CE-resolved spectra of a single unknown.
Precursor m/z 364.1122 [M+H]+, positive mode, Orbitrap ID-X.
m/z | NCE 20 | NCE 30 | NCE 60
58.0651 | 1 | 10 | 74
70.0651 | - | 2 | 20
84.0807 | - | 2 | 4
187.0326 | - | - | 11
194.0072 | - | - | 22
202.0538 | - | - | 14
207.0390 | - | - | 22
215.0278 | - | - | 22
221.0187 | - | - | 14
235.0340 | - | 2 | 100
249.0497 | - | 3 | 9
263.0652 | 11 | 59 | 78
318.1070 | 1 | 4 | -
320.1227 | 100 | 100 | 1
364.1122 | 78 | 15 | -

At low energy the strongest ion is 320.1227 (C16H19FN3OS+), but at high energy 235.0340 (C11H8FN2OS+) outgrows it.
1. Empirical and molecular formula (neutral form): C17H18FN3O3S
2. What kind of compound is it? Organoheterocyclic compounds > Quinolines and derivatives > Quinoline carboxylic acids
3. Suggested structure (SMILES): C1CN(C)CCN1c1c(F)cc2c(=O)c(C(=O)O)cn3c2c1SCC3
4. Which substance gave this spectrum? Rufloxacin
